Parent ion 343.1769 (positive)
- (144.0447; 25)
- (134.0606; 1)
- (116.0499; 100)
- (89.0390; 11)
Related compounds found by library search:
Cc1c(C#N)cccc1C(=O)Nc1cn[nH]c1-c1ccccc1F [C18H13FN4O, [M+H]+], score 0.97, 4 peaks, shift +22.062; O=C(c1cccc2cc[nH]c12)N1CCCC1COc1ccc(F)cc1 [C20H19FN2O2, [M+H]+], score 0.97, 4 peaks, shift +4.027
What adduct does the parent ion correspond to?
[M+H]+
Neutral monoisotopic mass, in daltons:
342.1692
Molecular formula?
C18H22N4O3
Which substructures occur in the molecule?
amide; methoxy; urea; benzene ring; indole; piperidine
Tentative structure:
COCCN1C(=O)NC2CN(C(=O)c3cccc4cc[nH]c34)CCC21
Instrument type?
Bruker timsTOF Pro 2
Energy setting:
60 eV
Collision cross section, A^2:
170.9
